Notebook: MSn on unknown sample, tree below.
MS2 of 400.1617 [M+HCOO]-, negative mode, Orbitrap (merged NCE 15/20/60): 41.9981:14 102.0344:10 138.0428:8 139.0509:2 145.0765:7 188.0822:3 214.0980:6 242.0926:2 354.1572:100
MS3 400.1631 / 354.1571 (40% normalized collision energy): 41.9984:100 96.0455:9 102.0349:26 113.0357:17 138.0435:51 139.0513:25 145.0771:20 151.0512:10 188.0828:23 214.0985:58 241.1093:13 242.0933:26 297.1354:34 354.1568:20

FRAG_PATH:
C19H22N5O5-, minus CH2O2 gives C18H20N5O3-
Predicted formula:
C18H21N5O3
Structure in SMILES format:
CN1C(=O)NC2(CCN(C(=O)c3cc(C#N)cc(N(C)C)c3)CC2)C1=O
